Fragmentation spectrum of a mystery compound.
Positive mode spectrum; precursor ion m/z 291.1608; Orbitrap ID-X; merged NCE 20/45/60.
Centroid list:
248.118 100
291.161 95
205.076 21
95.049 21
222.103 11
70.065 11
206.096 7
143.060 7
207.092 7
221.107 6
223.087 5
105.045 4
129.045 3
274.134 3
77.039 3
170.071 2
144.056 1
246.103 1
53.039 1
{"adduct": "[M+H]+", "formula": "C18H18N4", "smiles": "c1ccc(-c2nc(N3CCNCC3)nc3ccccc23)cc1"}
